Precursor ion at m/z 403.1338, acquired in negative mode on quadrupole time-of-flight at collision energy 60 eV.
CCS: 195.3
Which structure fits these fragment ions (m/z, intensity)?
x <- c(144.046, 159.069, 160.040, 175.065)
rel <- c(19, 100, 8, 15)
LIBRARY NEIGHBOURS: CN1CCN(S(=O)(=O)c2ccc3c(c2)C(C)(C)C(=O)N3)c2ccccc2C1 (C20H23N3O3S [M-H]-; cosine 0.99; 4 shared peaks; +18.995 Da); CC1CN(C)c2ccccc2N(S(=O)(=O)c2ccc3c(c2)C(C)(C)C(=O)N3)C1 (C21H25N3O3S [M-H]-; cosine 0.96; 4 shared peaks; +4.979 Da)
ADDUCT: [M-H]-
NEUTRAL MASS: 404.1406
FORMULA: C20H24N2O5S
FRAGMENTS: 159.069 C10H9NO-; 144.046 C9H6NO-
SMILES: CCc1ccc(C2COCCN2S(=O)(=O)c2ccc3c(c2)C(C)(C)C(=O)N3)o1
